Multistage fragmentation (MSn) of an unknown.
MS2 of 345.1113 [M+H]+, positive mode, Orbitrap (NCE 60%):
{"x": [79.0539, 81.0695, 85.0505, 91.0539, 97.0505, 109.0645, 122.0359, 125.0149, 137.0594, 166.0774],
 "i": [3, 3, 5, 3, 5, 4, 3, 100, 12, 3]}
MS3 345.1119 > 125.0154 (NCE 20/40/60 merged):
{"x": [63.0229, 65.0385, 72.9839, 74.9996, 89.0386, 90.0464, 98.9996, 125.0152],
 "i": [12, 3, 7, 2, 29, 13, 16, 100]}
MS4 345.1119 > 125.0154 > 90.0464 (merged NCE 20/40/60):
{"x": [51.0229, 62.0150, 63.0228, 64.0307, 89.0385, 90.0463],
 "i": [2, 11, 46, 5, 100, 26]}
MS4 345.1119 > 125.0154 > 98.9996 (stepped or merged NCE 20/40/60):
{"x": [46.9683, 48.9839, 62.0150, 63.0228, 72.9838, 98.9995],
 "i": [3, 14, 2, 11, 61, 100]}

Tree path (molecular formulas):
C17H18ClN4O2+ -(C10H12N4O2)-> C7H6Cl+ -(Cl)-> C7H6+
C17H18ClN4O2+ -(C10H12N4O2)-> C7H6Cl+ -(C2H2)-> C5H4Cl+
- What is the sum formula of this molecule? C17H17ClN4O2
- Deduced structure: c1(OCc2ccc(Cl)cc2)c(CNc2ncn[nH]2)cccc1OC
